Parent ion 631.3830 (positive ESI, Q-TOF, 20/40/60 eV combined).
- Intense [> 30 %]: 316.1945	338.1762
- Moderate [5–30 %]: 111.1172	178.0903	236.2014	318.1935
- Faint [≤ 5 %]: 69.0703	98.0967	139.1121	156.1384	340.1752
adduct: [2M+H]+
formula: C16H29NO3S
fragments: 316.1945 C16H30NO3S+; 236.2014 C15H26NO+; 178.0903 C7H16NO2S+
smiles: CCC1CCCCC1C(=O)NC1CCCC(S(C)(=O)=O)C1
name: 2-ethyl-N-(3-methanesulfonylcyclohexyl)cyclohexane-1-carboxamide
